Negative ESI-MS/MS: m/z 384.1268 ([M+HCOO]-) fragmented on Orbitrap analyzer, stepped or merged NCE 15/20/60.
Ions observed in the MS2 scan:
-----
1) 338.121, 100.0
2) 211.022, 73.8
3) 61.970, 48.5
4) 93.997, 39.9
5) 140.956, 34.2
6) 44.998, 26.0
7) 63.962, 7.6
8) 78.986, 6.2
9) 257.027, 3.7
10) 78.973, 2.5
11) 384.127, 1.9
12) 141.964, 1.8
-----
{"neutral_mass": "339.1286", "formula": "C12H25N3O4S2", "smiles": "CCC(C)(C)CNC(=O)N1CCS(=O)(=NS(C)(=O)=O)CC1"}
